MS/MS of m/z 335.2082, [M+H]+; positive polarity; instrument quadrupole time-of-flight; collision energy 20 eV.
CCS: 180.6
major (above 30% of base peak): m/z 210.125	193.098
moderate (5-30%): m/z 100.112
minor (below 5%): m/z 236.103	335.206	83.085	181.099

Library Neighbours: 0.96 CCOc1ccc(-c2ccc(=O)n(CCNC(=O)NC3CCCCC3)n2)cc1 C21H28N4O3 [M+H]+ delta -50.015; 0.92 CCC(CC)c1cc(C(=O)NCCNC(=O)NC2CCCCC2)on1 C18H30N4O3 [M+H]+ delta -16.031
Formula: C17H26N4O3
Smiles: Cc1cc(C(=O)N2CCC(NC(=O)NC3CCCCC3)CC2)on1
